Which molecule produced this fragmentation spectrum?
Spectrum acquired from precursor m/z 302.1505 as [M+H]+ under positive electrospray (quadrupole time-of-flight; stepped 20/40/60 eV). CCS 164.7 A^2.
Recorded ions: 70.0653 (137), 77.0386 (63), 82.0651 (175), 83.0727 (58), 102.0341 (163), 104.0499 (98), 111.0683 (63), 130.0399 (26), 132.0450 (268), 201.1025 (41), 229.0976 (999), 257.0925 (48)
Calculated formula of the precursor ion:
C16H20N3O3+
Assign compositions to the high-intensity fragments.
229.0976 C13H13N2O2+; 132.0450 C8H6NO+; 111.0683 C6H9NO+; 104.0499 C7H6N+; 102.0341 C7H4N+; 82.0651 C5H8N+; 77.0386 C6H5+; 70.0653 C4H8N+
Identify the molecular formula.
C16H19N3O3
Which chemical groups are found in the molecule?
amide, nitrile, benzene ring, pyrrolidine
Best-matching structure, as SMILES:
CN(C)C(=O)C1CCCN1C(=O)COc1ccccc1C#N
